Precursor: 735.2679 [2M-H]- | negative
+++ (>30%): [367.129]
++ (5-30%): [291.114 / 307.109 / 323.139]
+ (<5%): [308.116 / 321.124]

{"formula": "C20H20N2O5", "fragments": "367.129 C20H19N2O5-; 323.139 C19H19N2O3-; 321.124 C19H17N2O3-; 307.109 C18H15N2O3-; 291.114 C18H15N2O2-", "smiles": "COc1ccc(C(=O)N2CCCC2)cc1NC(=O)c1cccc(C(=O)O)c1", "instrument": "Bruker timsTOF Pro 2", "collision_energy": "20/40/60 eV combined", "ccs": "266.1"}
